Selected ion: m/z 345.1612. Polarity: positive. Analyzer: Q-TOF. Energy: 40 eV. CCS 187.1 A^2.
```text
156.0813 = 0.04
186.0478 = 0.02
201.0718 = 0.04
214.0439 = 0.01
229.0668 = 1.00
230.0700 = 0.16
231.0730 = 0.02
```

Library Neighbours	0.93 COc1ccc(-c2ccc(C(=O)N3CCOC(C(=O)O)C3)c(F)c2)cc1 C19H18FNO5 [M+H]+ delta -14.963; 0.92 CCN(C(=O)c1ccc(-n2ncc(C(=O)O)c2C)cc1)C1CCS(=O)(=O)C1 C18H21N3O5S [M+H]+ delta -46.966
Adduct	[M+H]+
Formula	C19H21FN2O3
Groups	amide; methoxy; benzene ring; aryl fluoride
Name	3-({3-fluoro-4'-methoxy-[1,1'-biphenyl]-4-yl}formamido)-2,2-dimethylpropanamide
Smiles	COc1ccc(-c2ccc(C(=O)NCC(C)(C)C(N)=O)c(F)c2)cc1
